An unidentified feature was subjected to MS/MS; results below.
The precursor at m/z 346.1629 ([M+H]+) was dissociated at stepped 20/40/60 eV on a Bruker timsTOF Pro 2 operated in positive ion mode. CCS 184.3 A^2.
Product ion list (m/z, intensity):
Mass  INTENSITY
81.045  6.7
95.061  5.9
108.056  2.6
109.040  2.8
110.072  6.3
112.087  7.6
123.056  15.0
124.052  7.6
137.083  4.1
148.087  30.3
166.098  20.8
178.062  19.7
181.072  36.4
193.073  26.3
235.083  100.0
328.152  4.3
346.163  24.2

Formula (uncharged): C15H19N7O3
Which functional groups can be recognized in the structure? amide; imidazole; pyrazole; pyrimidine
2D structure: Cc1nn(C)cc1NC(=O)CCn1cnc2c1c(=O)n(C)c(=O)n2C
